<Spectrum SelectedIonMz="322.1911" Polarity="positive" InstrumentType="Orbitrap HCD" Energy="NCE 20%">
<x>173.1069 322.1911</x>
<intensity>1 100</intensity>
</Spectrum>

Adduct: [M+H]+
Candidate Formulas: C10H21F2N9O (+0.3 ppm), C12H24F5N3O (-0.4 ppm), C20H23N3O (-0.9 ppm), C13H20FN9 (+3.9 ppm); 8 CHNOPSFCl formulas within 5 ppm
Formula: C20H23N3O
Precursor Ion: C20H24N3O+
Smiles: Cn1c(CC)nc2cc(CNC(=O)Cc3ccccc3C)ccc21
Name: N-[(2-ETHYL-1-METHYL-1H-1,3-BENZODIAZOL-5-YL)METHYL]-2-(2-METHYLPHENYL)ACETAMIDE
